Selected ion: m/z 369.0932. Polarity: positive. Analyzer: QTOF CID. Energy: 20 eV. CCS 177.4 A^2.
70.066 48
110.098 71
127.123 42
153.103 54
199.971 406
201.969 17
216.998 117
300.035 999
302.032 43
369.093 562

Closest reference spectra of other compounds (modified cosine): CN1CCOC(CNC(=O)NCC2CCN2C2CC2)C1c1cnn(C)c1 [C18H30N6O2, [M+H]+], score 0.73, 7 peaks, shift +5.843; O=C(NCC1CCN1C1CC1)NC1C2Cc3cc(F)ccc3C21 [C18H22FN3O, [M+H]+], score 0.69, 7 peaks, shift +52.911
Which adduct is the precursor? [M+H]+
exact_mass_neutral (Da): 368.0848
Elemental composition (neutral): C15H21BrN4O2
What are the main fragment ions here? 300.035 C11H15BrN3O2+; 216.998 C7H10BrN2O+; 199.971 C7H7BrNO+; 153.103 C8H13N2O+; 110.098 C7H12N+
Which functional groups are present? methoxy, tertiary amine, urea, pyridine, aryl bromide
Predicted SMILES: COc1ncc(Br)cc1CNC(=O)NCC1CCN1C1CC1
